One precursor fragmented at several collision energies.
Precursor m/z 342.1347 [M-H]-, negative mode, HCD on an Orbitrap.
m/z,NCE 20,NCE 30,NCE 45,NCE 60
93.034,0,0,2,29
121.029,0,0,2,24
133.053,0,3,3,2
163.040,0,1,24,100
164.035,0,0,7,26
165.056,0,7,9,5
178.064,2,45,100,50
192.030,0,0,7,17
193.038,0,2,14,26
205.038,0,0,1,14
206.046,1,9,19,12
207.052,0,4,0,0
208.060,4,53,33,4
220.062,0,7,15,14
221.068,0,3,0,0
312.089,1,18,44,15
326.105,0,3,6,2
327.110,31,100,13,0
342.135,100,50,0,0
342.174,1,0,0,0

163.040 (C9H7O3-) becomes the base peak at high energy, while 342.135 (C19H20NO5-) holds that role at low energy.
What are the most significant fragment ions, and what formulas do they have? 327.110 C18H17NO5-; 312.089 C17H14NO5-; 220.062 C11H10NO4-; 208.060 C10H10NO4-; 206.046 C10H8NO4-; 205.038 C10H7NO4-; 178.064 C10H10O3-; 163.040 C9H7O3-. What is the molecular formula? C19H21NO5. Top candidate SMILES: COc1cc(C=CC(=O)NCCc2ccc(O)cc2)cc(OC)c1O. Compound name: N-Trans-Sinapoyltyramine. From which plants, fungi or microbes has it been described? Raphanus sativus, Lindera glauca.
